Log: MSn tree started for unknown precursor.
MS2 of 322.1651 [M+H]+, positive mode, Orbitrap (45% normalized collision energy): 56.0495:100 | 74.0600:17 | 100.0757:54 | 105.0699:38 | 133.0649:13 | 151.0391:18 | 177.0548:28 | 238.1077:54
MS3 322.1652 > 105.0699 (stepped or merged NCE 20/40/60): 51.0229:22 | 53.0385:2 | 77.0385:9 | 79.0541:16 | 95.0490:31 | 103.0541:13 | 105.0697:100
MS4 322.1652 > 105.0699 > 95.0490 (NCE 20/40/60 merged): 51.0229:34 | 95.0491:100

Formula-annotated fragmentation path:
C17H24NO5+ -(C9H15NO5)-> C8H9+
formula	C17H23NO5
smiles	N1(CC(O)COc2ccc(C(=O)O)cc2)CCOCC12CCC2
name	4-(2-hydroxy-3-{8-oxa-5-azaspiro[3.5]nonan-5-yl}propoxy)benzoic acid
